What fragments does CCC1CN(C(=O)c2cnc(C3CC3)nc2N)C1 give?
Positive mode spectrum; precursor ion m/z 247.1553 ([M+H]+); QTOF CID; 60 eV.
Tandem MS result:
strong (>30%): 68.013 [C3H2NO+] 95.024
medium (5-30%): 80.050 [C5H6N+] 83.061 90.035 94.040 [C4H4N3+] 106.041 [C5H4N3+] 107.060 110.072 117.045 [C7H5N2+] 134.072 [C7H8N3+] 162.067 [C8H8N3O+]
weak (<5%): 78.035 [C5H4N+] 80.014 [C4H2NO+] 97.041 119.049 133.063 135.080 144.058 [C8H6N3+] 153.103
